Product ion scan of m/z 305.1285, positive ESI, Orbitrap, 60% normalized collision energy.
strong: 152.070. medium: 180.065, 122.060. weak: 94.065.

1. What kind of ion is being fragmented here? [M+H]+
2. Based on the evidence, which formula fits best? C16H17FN2O3
3. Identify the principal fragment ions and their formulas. 180.065 C9H10NO3+, 152.070 C8H10NO2+, 122.060 C7H8NO+
4. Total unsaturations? 9
5. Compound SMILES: Cc1c(OCC(=O)NCc2ccccc2F)c(=O)ccn1C
